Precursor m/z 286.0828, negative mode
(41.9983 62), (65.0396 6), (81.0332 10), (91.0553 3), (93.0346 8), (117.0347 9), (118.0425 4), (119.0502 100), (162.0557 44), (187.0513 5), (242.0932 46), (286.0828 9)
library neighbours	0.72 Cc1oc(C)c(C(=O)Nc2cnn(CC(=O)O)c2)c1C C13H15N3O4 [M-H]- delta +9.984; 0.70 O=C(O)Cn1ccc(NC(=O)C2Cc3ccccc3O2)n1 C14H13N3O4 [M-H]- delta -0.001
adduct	[M-H]-
formula	C14H13N3O4
fragments	242.0932 C13H12N3O2-; 162.0557 C9H8NO2-; 119.0502 C8H7O-; 117.0347 C8H5O-; 93.0346 C6H5O-; 81.0332 C3H3N3-; 65.0396 C5H5-; 41.9983 CNO-
diagnostic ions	41.9983 = cyanate
rdbe	10
smiles	O=C(O)Cn1ccc(NC(=O)c2ccc3c(c2)CCO3)n1
instrument	Orbitrap ID-X, MSn scans merged into one pseudo-MS2
collision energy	NCE 20/30/40/60 merged
